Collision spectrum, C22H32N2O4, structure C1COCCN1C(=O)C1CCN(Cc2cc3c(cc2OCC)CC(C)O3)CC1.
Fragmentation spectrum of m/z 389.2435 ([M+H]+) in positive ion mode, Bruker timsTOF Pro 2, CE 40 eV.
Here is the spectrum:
over 30%: [147.0815 [C10H11O+]; 191.1072 [C12H15O2+]]
5 to 30%: [121.0656 [C8H9O+]; 145.1023 [C11H13+]; 149.0607 [C9H9O2+]; 149.0965 [C10H13O+]; 163.0763 [C10H11O2+]; 163.1127 [C11H15O+]]
